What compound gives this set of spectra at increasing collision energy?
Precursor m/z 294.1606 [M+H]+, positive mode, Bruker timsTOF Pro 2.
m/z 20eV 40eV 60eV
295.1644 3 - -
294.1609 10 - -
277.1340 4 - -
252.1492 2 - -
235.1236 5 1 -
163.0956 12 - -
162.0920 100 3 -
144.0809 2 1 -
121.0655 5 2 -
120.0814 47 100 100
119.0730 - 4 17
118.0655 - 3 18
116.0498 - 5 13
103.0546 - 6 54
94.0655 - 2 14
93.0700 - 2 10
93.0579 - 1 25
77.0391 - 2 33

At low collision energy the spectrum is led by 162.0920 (C10H12NO+); at high energy, 120.0814 (C8H10N+) takes over.
- List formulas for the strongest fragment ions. 162.0920 C10H12NO+, 120.0814 C8H10N+, 119.0730 C8H9N+, 118.0655 C8H8N+, 116.0498 C8H6N+, 103.0546 C8H7+, 94.0655 C6H8N+, 93.0579 C6H7N+
- Anyone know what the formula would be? C18H19N3O
- Which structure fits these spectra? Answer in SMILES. CC(=O)Nc1ccc(CCNCc2ccc(C#N)cc2)cc1
